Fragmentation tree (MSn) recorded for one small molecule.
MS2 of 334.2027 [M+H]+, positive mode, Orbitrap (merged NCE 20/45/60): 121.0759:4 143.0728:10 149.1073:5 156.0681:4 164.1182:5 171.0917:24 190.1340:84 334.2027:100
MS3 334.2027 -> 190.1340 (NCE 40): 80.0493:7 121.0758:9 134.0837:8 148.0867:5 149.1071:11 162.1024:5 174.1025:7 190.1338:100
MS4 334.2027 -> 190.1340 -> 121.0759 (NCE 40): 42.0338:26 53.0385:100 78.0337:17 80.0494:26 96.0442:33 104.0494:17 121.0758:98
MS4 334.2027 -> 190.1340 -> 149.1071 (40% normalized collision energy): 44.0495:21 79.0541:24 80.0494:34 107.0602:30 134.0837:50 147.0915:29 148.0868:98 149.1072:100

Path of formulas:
C20H24N5+ -(C9H8N2)-> C11H16N3+ -(C4H7N)-> C7H9N2+
C20H24N5+ -(C9H8N2)-> C11H16N3+ -(C2H3N)-> C9H13N2+
Formula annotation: C20H23N5
Identify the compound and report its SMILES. Cc1c(C)nc(C)nc1N1CCN(c2ccnc3ccccc23)CC1
